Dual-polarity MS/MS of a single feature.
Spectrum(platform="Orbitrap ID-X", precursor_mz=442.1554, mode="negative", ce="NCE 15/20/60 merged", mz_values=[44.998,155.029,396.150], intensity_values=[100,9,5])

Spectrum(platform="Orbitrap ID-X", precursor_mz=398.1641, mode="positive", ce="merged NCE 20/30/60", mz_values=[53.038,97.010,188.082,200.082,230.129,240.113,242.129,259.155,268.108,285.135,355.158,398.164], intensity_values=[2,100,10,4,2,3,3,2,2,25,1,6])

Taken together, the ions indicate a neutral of 397.1572 from 442.1554 as [M+HCOO]-, 397.1568 from 398.1641 as [M+H]+.
FORMULA: C20H23N5O2S
FRAGMENTS: from the [M+H]+ precursor, 285.135 C15H17N4O2+; 200.082 C11H10N3O+; 188.082 C10H10N3O+; 97.010 C5H5S+
SMILES: Cn1nc(C2CCCN(C(=O)NCc3cccs3)C2)n(-c2ccccc2)c1=O
